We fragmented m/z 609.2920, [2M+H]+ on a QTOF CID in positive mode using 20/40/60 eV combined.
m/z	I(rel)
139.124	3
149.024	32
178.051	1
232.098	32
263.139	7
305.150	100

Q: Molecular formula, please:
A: C16H20N2O4
Q: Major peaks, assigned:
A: 305.150 C16H21N2O4+, 263.139 C14H19N2O3+, 232.098 C13H14NO3+, 149.024 C8H5O3+
Q: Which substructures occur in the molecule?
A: carboxylic acid, amide, benzene ring, piperidine
Q: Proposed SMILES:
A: CC(=O)N(C)C1CCN(C(=O)c2ccc(C(=O)O)cc2)CC1
